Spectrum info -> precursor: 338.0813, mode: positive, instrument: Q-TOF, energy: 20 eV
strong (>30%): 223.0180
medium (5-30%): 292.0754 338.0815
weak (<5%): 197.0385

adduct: [M+H]+
candidate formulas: C14H15N3O5S (+2.3 ppm), C19H12FNO4 (-3.0 ppm), C9H16ClF4N5S (-3.2 ppm), C13H18F2NO3PS (+8.1 ppm), C10H19Cl2F2N3O3 (-9.3 ppm); 92 CHNOPSFCl formulas within 10 ppm
formula: C14H15N3O5S
neutral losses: CH2O2 (formic acid (or H2O + CO)) to 292.0754
groups: carboxylic acid; amide; sulfone; pyridine; pyrrolidine; imidazole
smiles: CS(=O)(=O)c1nc(C(=O)N2CCCC2C(=O)O)c2ccccn12
